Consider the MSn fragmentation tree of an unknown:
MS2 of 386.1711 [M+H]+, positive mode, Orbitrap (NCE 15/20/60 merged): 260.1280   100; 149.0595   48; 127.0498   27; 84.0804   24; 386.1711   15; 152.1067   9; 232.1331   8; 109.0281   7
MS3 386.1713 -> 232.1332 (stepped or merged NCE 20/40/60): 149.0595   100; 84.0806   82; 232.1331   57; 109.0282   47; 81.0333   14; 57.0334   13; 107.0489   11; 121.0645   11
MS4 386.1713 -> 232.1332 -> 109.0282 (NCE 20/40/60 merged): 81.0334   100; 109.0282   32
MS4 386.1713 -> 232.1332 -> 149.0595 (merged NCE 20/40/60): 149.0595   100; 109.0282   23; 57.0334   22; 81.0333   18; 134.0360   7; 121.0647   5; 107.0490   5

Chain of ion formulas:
C20H24N3O5+ -(C6H6N2O3)-> C14H18NO2+ -(C8H13N)-> C6H5O2+
C20H24N3O5+ -(C6H6N2O3)-> C14H18NO2+ -(C5H9N)-> C9H9O2+
1. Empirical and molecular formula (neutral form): C20H23N3O5
2. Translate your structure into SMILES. COc1cnc(OC2CCN(C(=O)C3Oc4ccccc4OC3C)CC2)nc1
